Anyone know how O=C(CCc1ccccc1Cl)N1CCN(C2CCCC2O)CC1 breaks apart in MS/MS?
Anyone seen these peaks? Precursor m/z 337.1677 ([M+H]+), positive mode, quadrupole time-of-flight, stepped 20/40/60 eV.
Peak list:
67.0546  32 = C5H7+
77.0390  63 = C6H5+
85.0765  38 = C4H9N2+
87.0921  177 = C4H11N2+
103.0550  298 = C8H7+
110.0971  56 = C7H12N+
125.0162  161 = C7H6Cl+
128.1076  63 = C7H14NO+
139.0318  382 = C8H8Cl+
153.1395  163 = C9H17N2+
169.1345  35 = C9H17N2O+
171.1500  659 = C9H19N2O+
210.0683  53 = C11H13ClNO+
236.0842  78 = C13H15ClNO+
294.1257  70 = C16H21ClNO2+
319.1571  32 = C18H24ClN2O+
337.1683  999 = C18H26ClN2O2+
